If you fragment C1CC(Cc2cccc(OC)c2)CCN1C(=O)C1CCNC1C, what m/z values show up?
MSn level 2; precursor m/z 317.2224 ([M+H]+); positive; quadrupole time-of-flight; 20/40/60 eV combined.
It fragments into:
Peak m/z	Intensity	annotation
112.0762	41	C6H10NO+
121.0654	29	C8H9O+
206.1544	21	C13H20NO+
232.1699	9	C15H22NO+
274.1808	100	C17H24NO2+
317.2228	60	C19H29N2O2+
Ion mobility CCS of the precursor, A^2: 186.8
